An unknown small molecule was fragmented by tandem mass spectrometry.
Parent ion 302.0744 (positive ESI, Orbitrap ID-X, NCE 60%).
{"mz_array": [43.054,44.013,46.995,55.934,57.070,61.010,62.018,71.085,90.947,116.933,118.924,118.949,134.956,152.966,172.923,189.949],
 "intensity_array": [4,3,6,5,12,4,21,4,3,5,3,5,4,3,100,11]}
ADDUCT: [M+H]+
DIAGNOSTIC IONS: 57.070 = butyl cation
FORMULA: C13H20BrNO2
SMILES: CC(C)CCCC(C)NC(=O)c1ccc(Br)o1
NAME: 5-bromo-N-(6-methylheptan-2-yl)furan-2-carboxamide
